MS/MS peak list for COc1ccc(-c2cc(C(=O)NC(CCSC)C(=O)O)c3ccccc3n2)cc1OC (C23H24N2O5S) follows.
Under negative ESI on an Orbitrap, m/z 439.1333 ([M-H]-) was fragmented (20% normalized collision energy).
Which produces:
{"peaks": [[46.9957, 18, "CH3S-"], [250.0864, 15, "C16H12NO2-"], [264.1018, 100, "C17H14NO2-"], [280.0967, 8, "C17H14NO3-"], [293.1284, 46, "C18H17N2O2-"], [307.1076, 20, "C18H15N2O3-"], [395.1420, 97, "C22H23N2O3S-"], [439.1318, 34, "C23H23N2O5S-"]]}
